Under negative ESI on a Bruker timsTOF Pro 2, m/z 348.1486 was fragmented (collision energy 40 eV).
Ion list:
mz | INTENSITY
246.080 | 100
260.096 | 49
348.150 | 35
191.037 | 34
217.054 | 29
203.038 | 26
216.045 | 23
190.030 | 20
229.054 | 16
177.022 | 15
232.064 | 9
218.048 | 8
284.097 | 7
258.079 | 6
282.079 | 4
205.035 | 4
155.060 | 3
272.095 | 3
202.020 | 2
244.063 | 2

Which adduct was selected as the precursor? [M-H]-. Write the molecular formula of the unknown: C18H24ClN3O2. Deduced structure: CCOCC(O)CN1CCCC1c1nc(-c2ccc(Cl)cc2)c[nH]1.
